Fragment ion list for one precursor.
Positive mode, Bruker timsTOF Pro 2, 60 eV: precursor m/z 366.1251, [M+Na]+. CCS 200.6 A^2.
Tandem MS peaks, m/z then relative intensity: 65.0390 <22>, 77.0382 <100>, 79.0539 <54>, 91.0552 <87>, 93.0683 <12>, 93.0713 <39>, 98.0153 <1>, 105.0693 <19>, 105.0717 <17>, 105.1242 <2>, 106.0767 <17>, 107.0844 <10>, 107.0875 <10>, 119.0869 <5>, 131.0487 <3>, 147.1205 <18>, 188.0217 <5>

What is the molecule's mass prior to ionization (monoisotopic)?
343.1354
Can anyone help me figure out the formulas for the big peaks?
91.0552 C7H7+; 79.0539 C6H7+; 77.0382 C6H5+
Molecular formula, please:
C18H21N3O2S
Structure, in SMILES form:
Cn1cc(-c2nc(C(=O)OCC3=CCC4CC3C4(C)C)cs2)cn1
